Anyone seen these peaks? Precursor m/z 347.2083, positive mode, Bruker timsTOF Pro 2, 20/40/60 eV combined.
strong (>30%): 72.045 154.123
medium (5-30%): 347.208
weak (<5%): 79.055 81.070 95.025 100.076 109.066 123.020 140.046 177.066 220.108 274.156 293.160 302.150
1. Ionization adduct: [M+H]+
2. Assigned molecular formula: C18H26N4O3
3. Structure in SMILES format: C1CCC(C(=O)N(C)C)CC1NC(=O)c1cnc(OCC2CC2)cn1
